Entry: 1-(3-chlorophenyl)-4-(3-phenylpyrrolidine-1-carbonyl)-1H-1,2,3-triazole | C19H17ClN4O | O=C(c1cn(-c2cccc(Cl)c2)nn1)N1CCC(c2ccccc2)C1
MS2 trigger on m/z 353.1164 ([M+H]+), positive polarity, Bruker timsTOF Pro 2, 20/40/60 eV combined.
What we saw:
 m/z (Th)        RA annotation
  180.022       100
  178.006        72
  131.086        66   C10H11+
  146.097        43  C10H12N+
   91.055        39     C7H7+
  325.111        28
  150.011        19
  129.070        16    C10H9+
  148.113        13  C10H14N+
  111.000        12   C6H4Cl+
